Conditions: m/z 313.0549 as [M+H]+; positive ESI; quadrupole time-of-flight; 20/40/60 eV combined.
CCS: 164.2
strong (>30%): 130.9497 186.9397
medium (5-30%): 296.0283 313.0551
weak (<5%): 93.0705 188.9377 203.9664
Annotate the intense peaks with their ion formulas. 296.0283 C13H15BrNO2+; 186.9397 C6H4BrO2+; 130.9497 C4H4Br+
Proposed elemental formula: C13H17BrN2O2
In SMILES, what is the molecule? Cc1cc(C(=O)N2CC(N)C3(CCC3)C2)oc1Br
